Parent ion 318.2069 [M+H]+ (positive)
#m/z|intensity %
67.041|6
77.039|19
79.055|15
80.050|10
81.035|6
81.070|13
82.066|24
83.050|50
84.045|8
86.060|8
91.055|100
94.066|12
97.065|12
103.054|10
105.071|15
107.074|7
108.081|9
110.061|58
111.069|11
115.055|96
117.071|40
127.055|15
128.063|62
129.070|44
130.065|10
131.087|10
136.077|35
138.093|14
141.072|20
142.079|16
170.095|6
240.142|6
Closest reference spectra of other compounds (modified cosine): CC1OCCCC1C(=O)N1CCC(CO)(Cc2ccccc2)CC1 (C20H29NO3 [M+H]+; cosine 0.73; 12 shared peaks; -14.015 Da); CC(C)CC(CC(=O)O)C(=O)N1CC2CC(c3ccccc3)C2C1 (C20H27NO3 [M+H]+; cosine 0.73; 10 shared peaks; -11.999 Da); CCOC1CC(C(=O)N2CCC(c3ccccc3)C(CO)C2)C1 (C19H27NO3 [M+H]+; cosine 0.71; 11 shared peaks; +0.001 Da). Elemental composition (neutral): C19H27NO3. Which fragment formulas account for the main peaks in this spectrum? 136.077 C8H10NO+, 129.070 C10H9+, 128.063 C10H8+, 117.071 C9H9+, 115.055 C9H7+, 110.061 C6H8NO+, 91.055 C7H7+, 83.050 C5H7O+. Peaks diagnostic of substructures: 91.055 = benzyl/tropylium; 77.039 = phenyl. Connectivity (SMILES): CCOCC1(C(=O)N2CCC(c3ccccc3)C(CO)C2)CC1. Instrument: Bruker timsTOF Pro 2. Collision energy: 60 eV. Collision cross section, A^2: 173.9.
